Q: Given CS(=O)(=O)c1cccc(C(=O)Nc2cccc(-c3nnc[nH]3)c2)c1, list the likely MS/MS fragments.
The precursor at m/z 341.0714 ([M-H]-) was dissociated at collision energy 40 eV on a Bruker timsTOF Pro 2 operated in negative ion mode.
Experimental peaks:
ions <- data.frame(x = c(78.9865, 92.0259, 142.0416, 185.0465, 262.0873),
  int = c(4, 11, 15, 100, 11))
Collision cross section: 185.6
